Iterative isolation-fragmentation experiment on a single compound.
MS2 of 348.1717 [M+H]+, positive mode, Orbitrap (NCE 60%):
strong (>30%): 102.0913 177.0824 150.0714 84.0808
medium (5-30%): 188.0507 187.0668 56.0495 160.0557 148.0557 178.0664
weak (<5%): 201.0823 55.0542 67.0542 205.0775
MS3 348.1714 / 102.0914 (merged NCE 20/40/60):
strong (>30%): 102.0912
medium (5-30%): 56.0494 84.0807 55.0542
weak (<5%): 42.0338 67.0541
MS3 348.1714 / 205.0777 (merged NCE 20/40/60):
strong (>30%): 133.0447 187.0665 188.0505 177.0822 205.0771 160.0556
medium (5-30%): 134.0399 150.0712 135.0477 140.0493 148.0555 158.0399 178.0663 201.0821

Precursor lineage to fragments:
C18H23FN3O3+, minus C13H11FN2O2 gives C5H12NO+
C18H23FN3O3+, minus C7H13NO2 gives C11H10FN2O+
Empirical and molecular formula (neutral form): C18H22FN3O3. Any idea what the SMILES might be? C(O)C1CCN(C(=O)C(Cc2c[nH]c3cc(F)ccc23)NC(C)=O)C1.
